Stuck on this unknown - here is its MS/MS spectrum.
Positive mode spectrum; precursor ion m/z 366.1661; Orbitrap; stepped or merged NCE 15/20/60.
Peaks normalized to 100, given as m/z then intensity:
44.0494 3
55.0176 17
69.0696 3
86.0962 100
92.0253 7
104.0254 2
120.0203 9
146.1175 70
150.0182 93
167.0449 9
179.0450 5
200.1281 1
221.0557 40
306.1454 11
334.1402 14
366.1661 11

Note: [M+H]+ assumed; M = 366.1661 - 1.0073 = 365.1588 Da.
My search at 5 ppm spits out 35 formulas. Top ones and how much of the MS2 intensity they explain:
C17H23N3O6 +0.4 ppm, 100%
C16H29FNO3PS -0.4 ppm, 76%
C17H29ClFNO2S -0.9 ppm, 69%
C15H25F2N3O3S +1.0 ppm, 99%
C9H26F2N7O2PS +3.8 ppm, 96%
Parsimony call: C17H23N3O6 (+0.4 ppm, RDBE 8) beats C15H25F2N3O3S, which covers the fragments equally but needs more heteroatom kinds.
Fragment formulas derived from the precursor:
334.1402 C16H20N3O5+, loss of methanol (CH4O)
306.1454 C15H20N3O4+, loss of C2H4O2
221.0557 C10H9N2O4+, loss of C7H15NO2
179.0450 C8H7N2O3+, loss of C9H17NO3
167.0449 C7H7N2O3+, loss of C10H17NO3
150.0182 C7H4NO3+, loss of C10H20N2O3
146.1175 C7H16NO2+, loss of C10H8N2O4
86.0962 C5H12N+, loss of C12H12N2O6; leucine/isoleucine immonium
55.0176 C3H3O+, loss of C14H21N3O5
Substructures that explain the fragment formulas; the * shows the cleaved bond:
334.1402 *C(=O)C(CC(C)C)NC(=O)CCNC(=O)c1ccc([N+](=O)[O-])cc1
306.1454 *C(CC(C)C)NC(=O)CCNC(=O)c1ccc([N+](=O)[O-])cc1
221.0557 *C(=O)CCNC(=O)c1ccc([N+](=O)[O-])cc1
179.0450 *CNC(=O)c1ccc([N+](=O)[O-])cc1
The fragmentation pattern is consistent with c1cc([N+](=O)[O-])ccc1C(=O)NCCC(=O)NC(CC(C)C)C(=O)OC, formula C17H23N3O6.
